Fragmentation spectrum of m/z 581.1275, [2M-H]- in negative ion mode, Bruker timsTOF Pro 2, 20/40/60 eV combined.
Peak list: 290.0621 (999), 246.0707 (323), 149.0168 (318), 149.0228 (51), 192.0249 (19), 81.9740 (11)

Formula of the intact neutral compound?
C13H13N3O3S
Which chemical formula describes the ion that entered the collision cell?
C26H25N6O6S2-
What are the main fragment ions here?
246.0707 C12H12N3OS-; 149.0168 C7H5N2S-
Substructure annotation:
carboxylic acid; amide; pyridine; pyrrolidine
What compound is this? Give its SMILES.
Cc1nsc2ncc(C(=O)N3CCC(C(=O)O)C3)cc12
